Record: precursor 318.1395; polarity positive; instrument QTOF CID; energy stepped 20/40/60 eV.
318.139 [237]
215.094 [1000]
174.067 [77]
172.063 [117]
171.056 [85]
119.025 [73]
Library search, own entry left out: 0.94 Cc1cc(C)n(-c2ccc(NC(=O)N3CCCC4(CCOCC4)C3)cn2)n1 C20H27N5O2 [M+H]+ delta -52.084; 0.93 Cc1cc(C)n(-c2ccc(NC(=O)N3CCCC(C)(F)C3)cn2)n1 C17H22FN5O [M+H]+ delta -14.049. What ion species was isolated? [M+H]+. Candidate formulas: C14H24ClN3OS (-2.0 ppm), C15H19N5OS (+3.8 ppm), C17H17F2N3O (-5.5 ppm), C11H25ClFN3O2S (-5.6 ppm), C12H17F2N5O3 (+7.2 ppm); 40 CHNOPSFCl formulas within 10 ppm. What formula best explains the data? C15H19N5OS. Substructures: urea; thioether; pyridine; pyrazole. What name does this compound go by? N-[6-(3,5-dimethyl-1H-pyrazol-1-yl)pyridin-3-yl]thiomorpholine-4-carboxamide. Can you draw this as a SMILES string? Cc1cc(C)n(-c2ccc(NC(=O)N3CCSCC3)cn2)n1.
